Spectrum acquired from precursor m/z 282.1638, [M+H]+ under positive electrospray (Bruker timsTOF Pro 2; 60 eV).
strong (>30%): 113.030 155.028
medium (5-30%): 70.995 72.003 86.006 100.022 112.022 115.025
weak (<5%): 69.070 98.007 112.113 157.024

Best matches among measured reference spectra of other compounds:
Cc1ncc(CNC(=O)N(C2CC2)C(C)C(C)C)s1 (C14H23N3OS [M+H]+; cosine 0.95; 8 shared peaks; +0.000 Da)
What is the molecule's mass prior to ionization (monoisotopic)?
281.1562
MolecularFormula:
C14H23N3OS
Major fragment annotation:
155.028 C6H7N2OS+; 113.030 C5H7NS+; 112.022 C5H6NS+; 100.022 C4H6NS+; 86.006 C3H4NS+
m/z 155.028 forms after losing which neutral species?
C8H17N
Unsaturation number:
5
Assigned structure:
Cc1ncc(CNC(=O)N2CCC(C(C)C)CC2)s1
